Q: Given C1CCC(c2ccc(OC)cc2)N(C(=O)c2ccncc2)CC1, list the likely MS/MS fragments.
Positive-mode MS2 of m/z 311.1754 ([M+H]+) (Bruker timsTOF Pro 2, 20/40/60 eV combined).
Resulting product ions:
Abundant (over 30%)	311.1759 [C19H23N2O2+] 204.1387 [C13H18NO+] 80.0495 [C5H6N+]
Less abundant (5 to 30%)	121.0652 [C8H9O+] 106.0656 [C7H8N+] 106.0292 [C6H4NO+] 79.0416 [C5H5N+] 78.0337 [C5H4N+]
Low abundance (up to 5%)	135.0567 [C7H7N2O+] 134.0617 [C8H8NO+] 133.0653 [C9H9O+] 123.0557 [C6H7N2O+] 96.0811 [C6H10N+] 93.0576 [C6H7N+] 91.0546 [C7H7+] 77.0388 [C6H5+]
